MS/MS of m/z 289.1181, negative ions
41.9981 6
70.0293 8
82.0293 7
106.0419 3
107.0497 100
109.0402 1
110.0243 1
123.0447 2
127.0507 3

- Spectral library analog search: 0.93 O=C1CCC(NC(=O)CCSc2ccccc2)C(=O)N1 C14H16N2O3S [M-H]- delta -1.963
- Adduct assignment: [M-H]-
- What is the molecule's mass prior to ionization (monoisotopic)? 290.1267
- Proposed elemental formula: C15H18N2O4
- Precursor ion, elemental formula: C15H17N2O4-
- Main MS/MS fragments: 107.0497 C7H7O-; 82.0293 C4H4NO-; 70.0293 C3H4NO-; 41.9981 CNO-
- Diagnostic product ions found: 41.9981 = cyanate
- Give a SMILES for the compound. Cc1ccc(OCCC(=O)NC2CCC(=O)NC2=O)cc1
- MS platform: Orbitrap ID-X
- CE: 60% (normalized)
